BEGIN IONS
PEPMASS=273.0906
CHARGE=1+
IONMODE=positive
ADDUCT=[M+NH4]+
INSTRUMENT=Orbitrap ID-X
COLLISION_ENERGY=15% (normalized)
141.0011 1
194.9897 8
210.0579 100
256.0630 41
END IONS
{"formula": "C11H13NO4S", "precursor_ion": "C11H17N2O4S+", "fragments": "256.0630 C11H14NO4S+, 210.0579 C10H12NO2S+", "class": "Organic acids and derivatives > Carboxylic acids and derivatives", "name": "(2R)-1-(benzenesulfonyl)pyrrolidine-2-carboxylic acid", "smiles": "O=C(O)C1CCCN1S(=O)(=O)c1ccccc1"}
